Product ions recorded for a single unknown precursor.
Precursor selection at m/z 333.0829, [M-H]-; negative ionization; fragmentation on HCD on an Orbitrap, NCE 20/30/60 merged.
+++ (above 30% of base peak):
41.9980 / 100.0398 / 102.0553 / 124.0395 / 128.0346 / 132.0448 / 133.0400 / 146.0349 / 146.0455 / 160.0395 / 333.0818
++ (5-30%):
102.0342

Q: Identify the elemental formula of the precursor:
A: C14H13N4O6-
Q: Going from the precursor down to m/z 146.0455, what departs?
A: C9H5N3O2
Q: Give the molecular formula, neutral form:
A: C14H14N4O6
Q: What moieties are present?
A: carboxylic acid, amide, benzene ring
Q: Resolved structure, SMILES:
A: O=C(O)CCC(NC(=O)Cn1nnc2ccccc2c1=O)C(=O)O
